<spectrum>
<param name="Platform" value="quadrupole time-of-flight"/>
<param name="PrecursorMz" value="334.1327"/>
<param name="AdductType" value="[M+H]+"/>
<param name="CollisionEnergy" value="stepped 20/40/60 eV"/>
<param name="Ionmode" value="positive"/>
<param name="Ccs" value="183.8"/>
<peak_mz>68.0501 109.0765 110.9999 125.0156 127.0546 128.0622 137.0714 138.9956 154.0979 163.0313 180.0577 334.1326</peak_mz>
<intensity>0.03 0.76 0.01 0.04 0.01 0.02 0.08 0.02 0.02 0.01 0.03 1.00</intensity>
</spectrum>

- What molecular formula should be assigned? C17H20ClN3O2
- Substructure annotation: amide; alcohol; benzene ring; pyrrolidine; pyrazole; aryl chloride
- SMILES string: Cc1n[nH]c(C)c1CC(=O)N1CCC(O)C1c1ccc(Cl)cc1
- Name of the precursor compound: rac-1-[(2R,3R)-2-(4-chlorophenyl)-3-hydroxypyrrolidin-1-yl]-2-(3,5-dimethyl-1H-pyrazol-4-yl)ethan-1-one
